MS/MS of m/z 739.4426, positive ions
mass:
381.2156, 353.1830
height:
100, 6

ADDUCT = [2M+Na]+
FORMULA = C21H30N2O3
FRAGMENTS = 381.2156 C21H30N2NaO3+; 353.1830 C19H26N2NaO3+
RDBE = 8
SMILES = CC(C)COC(=O)N1CCCN(C(=O)C2(c3ccccc3)CCC2)CC1
INSTRUMENT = Bruker timsTOF Pro 2
COLLISION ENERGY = 60 eV
CCS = 267.1
